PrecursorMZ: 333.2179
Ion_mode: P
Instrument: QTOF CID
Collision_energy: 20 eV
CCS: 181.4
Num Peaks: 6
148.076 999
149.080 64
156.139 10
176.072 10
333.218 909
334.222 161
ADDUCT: [M+H]+
FORMULA: C19H28N2O3
FRAGMENTS: 148.076 C9H10NO+
NAME: N-[2-methyl-2-(oxan-4-yl)propyl]-2,3,4,5-tetrahydro-1,4-benzoxazepine-5-carboxamide
SMILES: CC(C)(CNC(=O)C1NCCOc2ccccc21)C1CCOCC1
